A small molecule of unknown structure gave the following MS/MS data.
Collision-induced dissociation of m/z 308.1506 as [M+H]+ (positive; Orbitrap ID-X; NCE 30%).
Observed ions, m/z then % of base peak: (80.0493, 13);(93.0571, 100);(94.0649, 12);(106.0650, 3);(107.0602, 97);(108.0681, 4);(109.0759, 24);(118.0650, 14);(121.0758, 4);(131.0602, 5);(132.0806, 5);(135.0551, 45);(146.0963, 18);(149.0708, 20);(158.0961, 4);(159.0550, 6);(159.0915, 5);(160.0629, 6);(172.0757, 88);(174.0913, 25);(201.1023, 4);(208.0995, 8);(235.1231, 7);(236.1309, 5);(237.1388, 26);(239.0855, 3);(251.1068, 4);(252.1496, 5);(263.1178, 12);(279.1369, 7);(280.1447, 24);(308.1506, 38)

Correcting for [M+H]+, the parent compound comes out at 308.1506 - 1.0073 = 307.1433 Da.
11 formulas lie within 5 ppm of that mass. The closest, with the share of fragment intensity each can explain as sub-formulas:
C17H17N5O 0.0 ppm, 99%
C9H19ClFN9 -0.9 ppm, 87%
C14H18FN5O2 -3.7 ppm, 99%
C12H17F4N5 +4.3 ppm, 53%
Tie-break: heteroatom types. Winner C17H17N5O (0.0 ppm, RDBE 12); runner-up C14H18FN5O2 needs more element kinds.
Fragment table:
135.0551 C7H7N2O+, loss of C10H11N3
109.0759 C6H9N2+, loss of C11H9N3O
108.0681 C6H8N2+, loss of C11H10N3O
107.0602 C6H7N2+, loss of C11H11N3O
94.0649 C6H8N+, loss of C11H10N4O
93.0571 C6H7N+, loss of C11H11N4O
80.0493 C5H6N+, loss of C12H12N4O
The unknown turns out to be 1-(4-ethylphenyl)-N-[(pyridin-4-yl)methyl]-1H-1,2,3-triazole-4-carboxamide; its formula is C17H17N5O and its SMILES is n1nc(C(=O)NCc2ccncc2)cn1-c1ccc(CC)cc1.
